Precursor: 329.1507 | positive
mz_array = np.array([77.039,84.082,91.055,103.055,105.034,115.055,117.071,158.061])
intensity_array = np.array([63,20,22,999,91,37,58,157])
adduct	[M+H]+
neutral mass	328.1423
formula	C18H20N2O4
fragments	158.061 C10H8NO+, 105.034 C7H5O+, 77.039 C6H5+
rdbe	10
smiles	O=C(O)C1CCCN(C(=O)CCc2ncc(-c3ccccc3)o2)C1
instrument	Bruker timsTOF Pro 2
collision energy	60 eV
ccs	178.0
